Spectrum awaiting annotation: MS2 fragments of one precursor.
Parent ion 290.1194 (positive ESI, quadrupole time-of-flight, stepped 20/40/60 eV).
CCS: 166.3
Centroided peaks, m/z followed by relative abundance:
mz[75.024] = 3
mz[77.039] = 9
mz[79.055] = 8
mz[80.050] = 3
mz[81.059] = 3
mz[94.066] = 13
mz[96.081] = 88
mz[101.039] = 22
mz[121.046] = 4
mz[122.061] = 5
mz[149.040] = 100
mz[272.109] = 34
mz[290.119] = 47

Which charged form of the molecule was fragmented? [M+H]+
Parent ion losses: H2O (water) to 272.109
Which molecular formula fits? C16H16FNO3
In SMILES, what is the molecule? O=C(Cc1coc2cc(F)ccc12)N1CC(O)C2(CC2)C1
